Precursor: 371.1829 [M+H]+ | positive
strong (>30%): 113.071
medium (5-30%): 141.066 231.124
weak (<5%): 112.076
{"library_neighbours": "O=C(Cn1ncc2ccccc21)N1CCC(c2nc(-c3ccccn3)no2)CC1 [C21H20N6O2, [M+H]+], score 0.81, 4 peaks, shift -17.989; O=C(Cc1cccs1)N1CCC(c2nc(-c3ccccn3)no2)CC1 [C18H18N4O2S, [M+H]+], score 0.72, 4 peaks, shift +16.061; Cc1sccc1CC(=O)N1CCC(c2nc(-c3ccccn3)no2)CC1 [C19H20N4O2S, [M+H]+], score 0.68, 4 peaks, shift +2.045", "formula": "C18H22N6O3", "fragments": "231.124 C12H15N4O+; 141.066 C6H9N2O2+; 113.071 C5H9N2O+", "groups": "amide, urea, pyridine, piperidine", "smiles": "C1(=O)NCCCN1CC(=O)N1CCC(c2nc(-c3ccccn3)no2)CC1", "instrument": "Bruker timsTOF Pro 2", "collision_energy": "40 eV", "ccs": "179.9"}
